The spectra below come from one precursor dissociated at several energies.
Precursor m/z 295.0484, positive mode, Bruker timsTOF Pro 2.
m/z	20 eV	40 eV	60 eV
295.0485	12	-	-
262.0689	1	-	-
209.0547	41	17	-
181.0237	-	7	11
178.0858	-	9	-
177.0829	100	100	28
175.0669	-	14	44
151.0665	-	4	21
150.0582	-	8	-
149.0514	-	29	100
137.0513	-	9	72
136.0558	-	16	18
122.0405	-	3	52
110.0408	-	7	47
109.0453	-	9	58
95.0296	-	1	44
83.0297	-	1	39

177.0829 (C10H10FN2+) dominates at low energy and 149.0514 (C8H6FN2+) at high energy.
adduct: [M+H]+
fragments: 209.0547 C10H10FN2S+, 181.0237 C8H6FN2S+, 177.0829 C10H10FN2+, 175.0669 C10H8FN2+, 151.0665 C8H8FN2+, 149.0514 C8H6FN2+, 137.0513 C7H6FN2+, 109.0453 C7H6F+
formula: C12H11FN4S2
smiles: CCn1c(CSc2nncs2)nc2cc(F)ccc21
